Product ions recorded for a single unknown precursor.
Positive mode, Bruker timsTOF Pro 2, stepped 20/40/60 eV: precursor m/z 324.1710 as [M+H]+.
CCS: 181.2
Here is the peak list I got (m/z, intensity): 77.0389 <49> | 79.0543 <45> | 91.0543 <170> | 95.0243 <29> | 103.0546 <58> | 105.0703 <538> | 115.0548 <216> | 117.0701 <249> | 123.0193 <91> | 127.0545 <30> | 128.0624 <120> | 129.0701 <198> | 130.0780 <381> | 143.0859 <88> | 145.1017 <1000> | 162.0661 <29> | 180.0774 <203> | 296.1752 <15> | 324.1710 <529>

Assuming [M+H]+, subtracting the adduct gives 324.1710 - 1.0073 = 323.1637 Da for the neutral.
Against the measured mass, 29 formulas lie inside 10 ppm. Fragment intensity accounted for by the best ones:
C12H21N9S -1.0 ppm, 95%
C19H21N3O2 +1.1 ppm, 100%
C16H22FN3O3 -2.5 ppm, 100%
C12H18FN9O +5.8 ppm, 92%
C16H25N3O2S -9.4 ppm, 100%
Tied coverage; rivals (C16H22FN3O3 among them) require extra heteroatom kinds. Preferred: C19H21N3O2, +1.1 ppm, RDBE 11.
How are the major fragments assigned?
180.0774 C8H10N3O2+, loss of C11H12
145.1017 C11H13+, loss of C8H9N3O2
130.0780 C10H10+, loss of C9H12N3O2
129.0701 C10H9+, loss of C9H13N3O2
117.0701 C9H9+, loss of C10H13N3O2
115.0548 C9H7+, loss of C10H15N3O2
105.0703 C8H9+, loss of C11H13N3O2
Substructure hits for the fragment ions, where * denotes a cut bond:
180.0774 *N(C(=O)c1ccc(=O)[nH]n1)C1CC1
145.1017 *C1CC(c2ccccc2C)C1
130.0780 *c1ccccc1C1CC(*)C1
129.0701 *c1ccccc1C1CC(*)C1
Which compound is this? N-cyclopropyl-N-[3-(2-methylphenyl)cyclobutyl]-6-oxo-1,6-dihydropyridazine-3-carboxamide, C19H21N3O2, SMILES Cc1ccccc1C1CC(N(C(=O)c2ccc(=O)[nH]n2)C2CC2)C1.
